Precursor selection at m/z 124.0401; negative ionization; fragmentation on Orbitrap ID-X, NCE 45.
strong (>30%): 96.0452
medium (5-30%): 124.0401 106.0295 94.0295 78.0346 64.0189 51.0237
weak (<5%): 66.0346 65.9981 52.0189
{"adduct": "[M-H]-", "formula": "C6H7NO2", "smiles": "OCc1ccc(O)cn1", "name": "6-(hydroxymethyl)pyridin-3-ol", "reported_from": "Codonopsis pilosula"}
